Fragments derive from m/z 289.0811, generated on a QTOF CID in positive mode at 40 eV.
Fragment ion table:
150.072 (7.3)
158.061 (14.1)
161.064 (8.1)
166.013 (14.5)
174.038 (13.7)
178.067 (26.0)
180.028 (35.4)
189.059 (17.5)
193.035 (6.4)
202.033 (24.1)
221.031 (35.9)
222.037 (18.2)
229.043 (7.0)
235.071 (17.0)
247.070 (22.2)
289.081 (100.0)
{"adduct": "[M+H]+", "neutral_mass": "288.0733", "candidate_formulas": "C15H13FN2OS (+1.9 ppm), C7H17FN4O3S2 (+4.2 ppm), C14H18ClFOS (-4.4 ppm), C9H15F3N2O3S (-6.0 ppm), C8H18Cl2N4O3 (-6.2 ppm); 50 CHNOPSFCl formulas within 10 ppm", "formula": "C15H13FN2OS", "groups": "lactam; benzene ring; thiazole; aryl fluoride", "smiles": "O=C1CCc2cc(-c3csc(C4CC4)n3)c(F)cc2N1"}
